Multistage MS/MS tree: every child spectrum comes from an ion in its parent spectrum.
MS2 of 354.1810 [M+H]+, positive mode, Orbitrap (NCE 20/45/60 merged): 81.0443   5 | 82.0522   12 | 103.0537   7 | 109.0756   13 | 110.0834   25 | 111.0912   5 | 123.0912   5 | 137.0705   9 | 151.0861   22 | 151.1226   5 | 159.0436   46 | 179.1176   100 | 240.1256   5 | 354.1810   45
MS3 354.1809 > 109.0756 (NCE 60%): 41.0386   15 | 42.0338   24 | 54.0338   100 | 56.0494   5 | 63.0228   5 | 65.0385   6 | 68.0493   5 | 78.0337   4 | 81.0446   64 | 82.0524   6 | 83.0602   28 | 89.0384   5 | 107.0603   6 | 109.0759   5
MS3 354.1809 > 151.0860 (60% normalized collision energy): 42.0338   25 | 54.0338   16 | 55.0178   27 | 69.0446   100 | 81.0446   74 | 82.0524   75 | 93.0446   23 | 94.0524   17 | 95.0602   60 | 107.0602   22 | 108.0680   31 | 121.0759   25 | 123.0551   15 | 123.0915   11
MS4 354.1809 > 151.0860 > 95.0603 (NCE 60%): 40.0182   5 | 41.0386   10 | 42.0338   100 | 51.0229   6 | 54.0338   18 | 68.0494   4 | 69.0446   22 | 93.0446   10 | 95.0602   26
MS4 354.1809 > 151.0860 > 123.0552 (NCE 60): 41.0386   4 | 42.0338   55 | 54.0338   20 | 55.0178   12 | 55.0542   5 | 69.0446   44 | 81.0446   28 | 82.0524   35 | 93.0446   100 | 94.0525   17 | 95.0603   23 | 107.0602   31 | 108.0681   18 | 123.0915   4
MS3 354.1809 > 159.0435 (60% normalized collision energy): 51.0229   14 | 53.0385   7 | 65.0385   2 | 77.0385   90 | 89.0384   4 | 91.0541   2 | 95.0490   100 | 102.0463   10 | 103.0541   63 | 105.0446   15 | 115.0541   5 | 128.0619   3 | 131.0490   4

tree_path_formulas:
C20H24N3O3+ -(C14H15NO3)-> C6H9N2+
C20H24N3O3+ -(C12H13NO2)-> C8H11N2O+ -(C3H4O)-> C5H7N2+
C20H24N3O3+ -(C12H13NO2)-> C8H11N2O+ -(C2H4)-> C6H7N2O+
C20H24N3O3+ -(C10H17N3O)-> C10H7O2+
Q: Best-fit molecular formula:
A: C20H23N3O3
Q: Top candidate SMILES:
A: CCn1ccnc1C1OCCCC1NC(=O)c1oc2ccccc2c1C
